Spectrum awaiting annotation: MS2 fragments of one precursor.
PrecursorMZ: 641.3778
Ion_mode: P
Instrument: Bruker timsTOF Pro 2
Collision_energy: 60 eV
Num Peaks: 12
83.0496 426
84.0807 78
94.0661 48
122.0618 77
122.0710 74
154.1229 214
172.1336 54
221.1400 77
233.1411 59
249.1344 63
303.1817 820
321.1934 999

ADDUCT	[2M+H]+
NEUTRAL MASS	320.1848
FRAGMENTS	154.1229 C9H16NO+, 84.0807 C5H10N+, 83.0496 C5H7O+
FORMULA	C16H24N4O3
GROUPS	amide, morpholine
SMILES	CC1(C)CN(C(=O)C2CCCc3[nH]nnc32)CC2(CCOC2)O1
